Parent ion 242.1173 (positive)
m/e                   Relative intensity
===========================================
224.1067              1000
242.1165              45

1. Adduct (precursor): [M+H]+
2. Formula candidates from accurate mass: C15H15NO2 (-1.1 ppm), C6H17FN5O2P (-1.5 ppm), C7H19N3O4S (+1.6 ppm), C7H17ClFN5O (-2.3 ppm), C10H16ClN5 (+2.5 ppm); 8 CHNOPSFCl formulas within 5 ppm
3. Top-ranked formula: C15H15NO2
4. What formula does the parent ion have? C15H16NO2+
5. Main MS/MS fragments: 224.1067 C15H14NO+
6. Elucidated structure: Cc1cccc(Nc2ccccc2C(=O)O)c1C
7. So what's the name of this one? mefenamic acid
8. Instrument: Orbitrap ID-X
9. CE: NCE 20
